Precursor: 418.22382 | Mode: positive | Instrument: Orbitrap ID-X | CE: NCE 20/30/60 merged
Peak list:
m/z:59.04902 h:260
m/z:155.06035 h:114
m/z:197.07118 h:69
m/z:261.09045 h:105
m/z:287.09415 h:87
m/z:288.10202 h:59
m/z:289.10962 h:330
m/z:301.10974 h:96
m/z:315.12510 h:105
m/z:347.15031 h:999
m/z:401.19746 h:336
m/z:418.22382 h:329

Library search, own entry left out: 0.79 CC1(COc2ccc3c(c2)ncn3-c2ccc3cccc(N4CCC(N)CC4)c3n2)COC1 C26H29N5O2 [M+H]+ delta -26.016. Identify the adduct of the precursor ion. [M+H]+. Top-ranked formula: C24H27N5O2. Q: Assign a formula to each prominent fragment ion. 401.19746 C24H25N4O2+; 347.15031 C20H19N4O2+; 315.12510 C19H15N4O+; 301.10974 C18H13N4O+; 289.10962 C17H13N4O+; 287.09415 C17H11N4O+; 155.06035 C10H7N2+; 59.04902 C3H7O+. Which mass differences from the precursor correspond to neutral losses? H3N (ammonia) to 401.19746. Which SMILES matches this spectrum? COCCOc1ccc2c(c1)ncn2-c1ccc2cccc(N3CCC(N)CC3)c2n1.
